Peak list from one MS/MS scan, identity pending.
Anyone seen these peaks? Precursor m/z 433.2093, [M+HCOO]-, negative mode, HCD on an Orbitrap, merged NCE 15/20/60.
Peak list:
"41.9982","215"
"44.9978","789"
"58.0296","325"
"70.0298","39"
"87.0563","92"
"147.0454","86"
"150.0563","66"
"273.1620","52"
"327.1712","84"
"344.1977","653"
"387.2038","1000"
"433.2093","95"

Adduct [M+HCOO]- -> M = 433.2093 - 44.9982 = 388.2111 Da
Elemental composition C20H28N4O4 (+0.1 ppm, RDBE 9), picked from 36 formulas within 5 ppm.
Interpreting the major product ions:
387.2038 C20H27N4O4-, loss of formic acid from the adduct (CH2O2)
344.1977 C19H26N3O3-, loss of C2H3NO3
87.0563 C3H7N2O-, loss of C18H22N2O5
58.0296 C2H4NO-, loss of C19H25N3O5
41.9982 CNO-, loss of C20H29N3O5; cyanate
Structure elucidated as COc1cc(C)ccc1C(=O)N1CCC2(NC(=O)CCNC(N)=O)CCCC12; its formula is C20H28N4O4.
